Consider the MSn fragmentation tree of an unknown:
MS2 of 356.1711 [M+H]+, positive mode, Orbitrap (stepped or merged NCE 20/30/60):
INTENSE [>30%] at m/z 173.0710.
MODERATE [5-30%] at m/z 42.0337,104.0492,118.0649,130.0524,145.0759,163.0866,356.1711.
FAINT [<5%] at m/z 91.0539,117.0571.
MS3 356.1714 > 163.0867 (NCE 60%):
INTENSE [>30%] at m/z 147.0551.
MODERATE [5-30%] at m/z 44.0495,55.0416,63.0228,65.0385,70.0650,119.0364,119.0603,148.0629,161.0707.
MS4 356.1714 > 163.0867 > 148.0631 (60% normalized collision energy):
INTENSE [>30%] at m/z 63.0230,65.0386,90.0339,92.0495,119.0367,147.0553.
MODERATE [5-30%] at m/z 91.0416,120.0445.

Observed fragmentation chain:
C18H22N5O3+ -(C9H11N3O2)-> C9H11N2O+ -(CH3)-> C8H8N2O+
Which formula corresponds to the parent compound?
C18H21N5O3
In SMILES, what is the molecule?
CN1C(=O)NC2(CCN(C(=O)c3cc(C#N)cc(N(C)C)c3)CC2)C1=O
